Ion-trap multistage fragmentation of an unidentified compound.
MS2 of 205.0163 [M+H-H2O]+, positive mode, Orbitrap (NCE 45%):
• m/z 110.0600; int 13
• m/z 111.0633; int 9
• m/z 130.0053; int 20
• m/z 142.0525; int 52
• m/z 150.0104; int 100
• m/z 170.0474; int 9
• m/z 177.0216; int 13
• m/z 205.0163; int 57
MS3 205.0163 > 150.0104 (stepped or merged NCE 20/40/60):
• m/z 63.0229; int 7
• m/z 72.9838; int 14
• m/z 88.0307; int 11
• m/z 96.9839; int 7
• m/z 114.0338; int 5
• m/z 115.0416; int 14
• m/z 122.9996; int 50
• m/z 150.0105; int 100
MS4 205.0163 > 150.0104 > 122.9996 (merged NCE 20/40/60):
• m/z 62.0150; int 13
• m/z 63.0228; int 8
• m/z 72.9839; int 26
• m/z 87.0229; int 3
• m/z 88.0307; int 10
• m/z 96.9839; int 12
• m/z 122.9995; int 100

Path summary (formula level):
C10H6ClN2O+ -(C2HNO)-> C8H5ClN+ -(CHN)-> C7H4Cl+
1. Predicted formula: C10H7ClN2O2
2. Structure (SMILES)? O=C(O)c1cccn1-c1ncccc1Cl
